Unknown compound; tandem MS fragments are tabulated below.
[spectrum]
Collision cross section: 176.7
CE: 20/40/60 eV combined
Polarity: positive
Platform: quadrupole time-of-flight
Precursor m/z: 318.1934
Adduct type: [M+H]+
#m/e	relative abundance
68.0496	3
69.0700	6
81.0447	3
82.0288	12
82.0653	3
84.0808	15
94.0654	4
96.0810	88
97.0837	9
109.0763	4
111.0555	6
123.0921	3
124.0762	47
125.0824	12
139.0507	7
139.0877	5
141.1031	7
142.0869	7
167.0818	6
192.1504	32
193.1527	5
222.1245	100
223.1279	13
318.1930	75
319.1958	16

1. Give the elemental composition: C16H23N5O2
2. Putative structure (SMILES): Cc1cc(NC(=O)CN2CCCC2Cn2nc(C)cc2C)on1
3. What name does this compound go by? 2-{2-[(3,5-dimethyl-1H-pyrazol-1-yl)methyl]pyrrolidin-1-yl}-N-(3-methyl-1,2-oxazol-5-yl)acetamide
